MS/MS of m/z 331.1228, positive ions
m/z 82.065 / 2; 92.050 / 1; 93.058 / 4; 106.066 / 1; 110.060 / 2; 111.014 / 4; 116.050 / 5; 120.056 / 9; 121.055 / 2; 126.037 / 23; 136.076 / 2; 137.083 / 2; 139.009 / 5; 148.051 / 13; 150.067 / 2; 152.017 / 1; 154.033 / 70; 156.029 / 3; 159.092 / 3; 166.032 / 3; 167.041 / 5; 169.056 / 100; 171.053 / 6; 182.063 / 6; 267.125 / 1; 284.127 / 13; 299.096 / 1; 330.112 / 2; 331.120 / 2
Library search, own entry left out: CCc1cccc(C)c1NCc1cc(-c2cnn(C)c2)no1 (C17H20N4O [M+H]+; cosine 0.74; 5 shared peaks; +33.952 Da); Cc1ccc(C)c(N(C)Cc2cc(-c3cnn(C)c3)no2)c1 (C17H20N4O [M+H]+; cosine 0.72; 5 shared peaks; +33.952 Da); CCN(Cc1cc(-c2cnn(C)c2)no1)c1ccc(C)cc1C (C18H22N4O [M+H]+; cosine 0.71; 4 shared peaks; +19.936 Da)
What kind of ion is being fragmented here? [M+H]+
Which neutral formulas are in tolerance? C16H18N4O2S (+1.4 ppm), C17H19N2O3P (+6.6 ppm), C13H28ClO3PS (-9.1 ppm); 66 CHNOPSFCl formulas within 10 ppm
What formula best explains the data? C16H18N4O2S
Assign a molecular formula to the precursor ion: C16H19N4O2S+
Identify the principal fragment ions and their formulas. 284.127 C15H16N4O2+, 182.063 C9H12NOS+, 171.053 C10H7N2O+, 154.033 C7H8NOS+, 148.051 C7H6N3O+, 126.037 C6H8NS+, 120.056 C6H6N3+, 116.050 C8H6N+
Groups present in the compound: methoxy, aniline nitrogen, thioether, benzene ring, pyrazole
In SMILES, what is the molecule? COc1cc(SC)ccc1NCc1cc(-c2cnn(C)c2)no1
Instrument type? Bruker timsTOF Pro 2
CE: 20/40/60 eV combined
CCS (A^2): 185.8
